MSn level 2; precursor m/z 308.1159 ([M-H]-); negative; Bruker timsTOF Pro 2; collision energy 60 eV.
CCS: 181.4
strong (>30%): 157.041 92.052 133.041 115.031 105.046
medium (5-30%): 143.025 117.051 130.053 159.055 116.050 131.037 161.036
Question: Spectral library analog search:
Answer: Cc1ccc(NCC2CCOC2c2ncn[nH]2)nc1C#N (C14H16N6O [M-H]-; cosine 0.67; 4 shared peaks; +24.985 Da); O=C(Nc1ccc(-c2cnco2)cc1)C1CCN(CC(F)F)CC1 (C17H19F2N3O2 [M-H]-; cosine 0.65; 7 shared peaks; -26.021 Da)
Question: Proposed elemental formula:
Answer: C16H15N5O2
Question: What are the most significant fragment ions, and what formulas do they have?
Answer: 159.055 C9H7N2O-; 157.041 C9H5N2O-; 133.041 C7H5N2O-; 115.031 C7H3N2-; 105.046 C6H5N2-; 92.052 C6H6N-
Question: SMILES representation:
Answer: Cc1cncc(C(=O)Nc2ccc(-n3cc(CO)nn3)cc2)c1
